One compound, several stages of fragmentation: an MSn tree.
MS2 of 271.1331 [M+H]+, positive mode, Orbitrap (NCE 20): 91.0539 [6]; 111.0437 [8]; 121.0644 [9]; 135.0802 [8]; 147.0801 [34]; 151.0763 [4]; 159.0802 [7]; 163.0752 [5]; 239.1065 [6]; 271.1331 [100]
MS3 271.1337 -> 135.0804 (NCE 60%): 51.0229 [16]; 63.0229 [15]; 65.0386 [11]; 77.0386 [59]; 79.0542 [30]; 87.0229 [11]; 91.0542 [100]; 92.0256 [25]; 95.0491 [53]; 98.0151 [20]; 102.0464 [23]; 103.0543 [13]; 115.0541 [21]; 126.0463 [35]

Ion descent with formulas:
C17H19O3+ -(C8H8O2)-> C9H11O+
Formula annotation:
C17H18O3
Class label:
Phenylpropanoids and polyketides / Stilbenes
In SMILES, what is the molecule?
COc1ccc(C=Cc2cc(OC)cc(OC)c2)cc1
